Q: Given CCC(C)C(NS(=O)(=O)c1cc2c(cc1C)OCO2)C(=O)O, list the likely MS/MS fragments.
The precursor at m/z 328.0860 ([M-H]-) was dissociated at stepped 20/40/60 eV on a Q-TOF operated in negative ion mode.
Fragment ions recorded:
Minor: 79.9810 / 107.0497 / 186.0230
Major: 105.0347 / 135.0451 / 199.0071 / 214.0185 / 328.0861
